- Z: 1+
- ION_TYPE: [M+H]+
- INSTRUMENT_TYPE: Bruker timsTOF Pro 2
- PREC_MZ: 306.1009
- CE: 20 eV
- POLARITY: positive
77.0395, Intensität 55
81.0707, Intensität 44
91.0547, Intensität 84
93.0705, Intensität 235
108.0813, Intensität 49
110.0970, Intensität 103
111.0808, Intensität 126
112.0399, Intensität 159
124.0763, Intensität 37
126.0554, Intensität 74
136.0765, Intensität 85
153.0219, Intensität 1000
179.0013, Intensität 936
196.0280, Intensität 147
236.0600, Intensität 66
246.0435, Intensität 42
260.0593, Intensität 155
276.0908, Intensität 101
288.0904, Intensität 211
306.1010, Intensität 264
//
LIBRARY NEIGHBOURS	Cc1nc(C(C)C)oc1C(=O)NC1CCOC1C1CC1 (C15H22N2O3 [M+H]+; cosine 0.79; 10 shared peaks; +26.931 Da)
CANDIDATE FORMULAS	C15H16ClN3O2 (+1.7 ppm), C7H20ClN5O4S (+3.8 ppm), C9H18ClF2N3O4 (-5.8 ppm), C10H18F3NO4S (+9.0 ppm), C16H19NOS2 (+9.2 ppm); 50 CHNOPSFCl formulas within 10 ppm
FORMULA	C15H16ClN3O2
PRECURSOR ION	C15H17ClN3O2+
FRAGMENTS	288.0904 C15H15ClN3O+, 260.0593 C13H11ClN3O+, 196.0280 C8H7ClN3O+, 179.0013 C8H4ClN2O+, 153.0219 C7H6ClN2+, 111.0808 C7H11O+, 110.0970 C7H12N+, 93.0705 C7H9+
NEUTRAL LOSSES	H2O (water) to 288.0904
DIAGNOSTIC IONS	77.0395 = phenyl
SMILES	Clc1cccc(-c2noc(NC3CCOC3C3CC3)n2)c1
